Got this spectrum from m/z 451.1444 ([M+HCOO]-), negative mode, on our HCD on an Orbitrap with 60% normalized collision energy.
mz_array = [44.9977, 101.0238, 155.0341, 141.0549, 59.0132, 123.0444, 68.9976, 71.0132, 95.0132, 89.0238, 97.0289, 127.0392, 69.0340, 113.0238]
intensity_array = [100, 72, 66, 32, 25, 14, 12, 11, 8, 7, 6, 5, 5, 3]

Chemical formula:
C17H26O11
Name:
Morroniside
Write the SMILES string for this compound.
COC(=O)C1=COC(OC2OC(CO)C(O)C(O)C2O)C2C(C)OC(O)CC12
Found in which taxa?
Lonicera tatarica, Lonicera japonica, among others
